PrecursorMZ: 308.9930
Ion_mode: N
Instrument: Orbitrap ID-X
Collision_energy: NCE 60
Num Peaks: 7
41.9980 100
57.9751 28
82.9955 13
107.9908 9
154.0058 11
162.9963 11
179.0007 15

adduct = [M-H]-
formula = C13H11ClN2OS2
precursor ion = C13H10ClN2OS2-
fragments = 82.9955 C4H3S-, 57.9751 CNS-, 41.9980 CNO-
diagnostic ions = 41.9980 = cyanate
smiles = O=C(NC(=S)NCc1cccs1)c1ccc(Cl)cc1
